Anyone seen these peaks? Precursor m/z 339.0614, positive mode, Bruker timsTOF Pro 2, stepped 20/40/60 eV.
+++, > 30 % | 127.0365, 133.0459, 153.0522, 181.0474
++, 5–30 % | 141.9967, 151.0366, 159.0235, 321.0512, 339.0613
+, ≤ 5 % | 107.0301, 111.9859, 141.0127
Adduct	[M+H]+
Neutral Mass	338.0537
Precursor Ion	C15H13F2N2O3S+
Fragments	321.0512 C15H11F2N2O2S+; 153.0522 C9H7F2+; 127.0365 C7H5F2+
Neutral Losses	H2O (water) to 321.0512
Formula	C15H12F2N2O3S
Rdbe	10
Groups	carboxylic acid; amide; benzene ring; thiazole; aryl fluoride
Smiles	C1(C(=O)NCc2nc(C(=O)O)cs2)CC1c1c(F)cccc1F
